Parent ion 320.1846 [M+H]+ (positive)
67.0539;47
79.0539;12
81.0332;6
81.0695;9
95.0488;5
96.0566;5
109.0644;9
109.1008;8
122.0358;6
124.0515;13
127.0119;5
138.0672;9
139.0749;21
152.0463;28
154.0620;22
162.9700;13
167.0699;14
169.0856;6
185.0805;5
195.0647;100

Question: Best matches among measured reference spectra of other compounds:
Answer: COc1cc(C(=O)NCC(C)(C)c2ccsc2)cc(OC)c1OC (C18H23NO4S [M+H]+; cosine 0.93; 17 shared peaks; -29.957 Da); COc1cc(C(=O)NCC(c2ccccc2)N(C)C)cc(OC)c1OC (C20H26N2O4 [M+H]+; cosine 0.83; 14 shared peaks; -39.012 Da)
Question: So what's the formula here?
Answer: C18H25NO4
Question: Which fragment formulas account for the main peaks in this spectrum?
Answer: 195.0647 C10H11O4+, 152.0463 C8H8O3+, 67.0539 C5H7+
Question: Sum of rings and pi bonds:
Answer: 7
Question: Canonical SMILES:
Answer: COc1c(OC)cc(C(=O)NCCC2=CCCCC2)cc1OC
Question: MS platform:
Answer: Orbitrap ID-X
Question: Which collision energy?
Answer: NCE 60%
